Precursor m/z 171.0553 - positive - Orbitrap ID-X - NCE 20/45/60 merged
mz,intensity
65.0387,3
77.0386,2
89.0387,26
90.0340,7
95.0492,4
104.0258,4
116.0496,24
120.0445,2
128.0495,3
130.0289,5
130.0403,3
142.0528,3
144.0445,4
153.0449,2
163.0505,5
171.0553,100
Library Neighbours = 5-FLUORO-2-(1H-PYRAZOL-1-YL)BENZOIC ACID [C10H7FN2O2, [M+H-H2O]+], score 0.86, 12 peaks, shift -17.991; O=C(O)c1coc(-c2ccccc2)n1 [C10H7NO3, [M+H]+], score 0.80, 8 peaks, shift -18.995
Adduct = [M+H-H2O]+
Formula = C10H8N2O2
Diagnostic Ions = 77.0386 = phenyl
Smiles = O=C(O)c1ccccc1-n1cccn1
Name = 2-(1H-pyrazol-1-yl)benzoic acid
